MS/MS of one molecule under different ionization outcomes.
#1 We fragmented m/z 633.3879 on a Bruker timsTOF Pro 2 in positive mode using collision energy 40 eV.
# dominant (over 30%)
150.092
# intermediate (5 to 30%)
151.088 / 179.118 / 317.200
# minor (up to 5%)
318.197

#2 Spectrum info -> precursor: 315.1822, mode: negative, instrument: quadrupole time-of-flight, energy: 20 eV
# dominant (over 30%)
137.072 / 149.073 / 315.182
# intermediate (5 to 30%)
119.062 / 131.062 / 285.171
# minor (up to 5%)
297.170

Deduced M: 316.1903 from 633.3879 as [2M+H]+; 316.1895 from 315.1822 as [M-H]-.
formula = C17H24N4O2
fragments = from the [M-H]- precursor, 285.171 C16H21N4O-; 149.073 C8H9N2O-; 137.072 C7H9N2O-; 131.062 C8H7N2-; 119.062 C7H7N2-
smiles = CCn1c(C)cc(C(=O)NCC2CCOC2c2cn[nH]c2)c1C
